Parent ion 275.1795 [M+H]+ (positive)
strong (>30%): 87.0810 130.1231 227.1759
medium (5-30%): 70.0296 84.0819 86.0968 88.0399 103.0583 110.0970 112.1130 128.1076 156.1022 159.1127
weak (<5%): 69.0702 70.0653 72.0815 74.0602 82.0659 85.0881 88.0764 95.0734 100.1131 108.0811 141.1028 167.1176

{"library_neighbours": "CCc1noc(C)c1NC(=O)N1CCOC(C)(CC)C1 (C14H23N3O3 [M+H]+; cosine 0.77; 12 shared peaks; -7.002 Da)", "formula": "C13H26N2O2S", "fragments": "227.1759 C12H23N2O2+, 130.1231 C7H16NO+, 87.0810 C5H11O+", "neutral_losses": "CH4S (methanethiol) to 227.1759", "smiles": "CCC(CSC)NC(=O)N1CCOC(C)(CC)C1", "instrument": "Bruker timsTOF Pro 2", "collision_energy": "40 eV", "ccs": "164.4"}
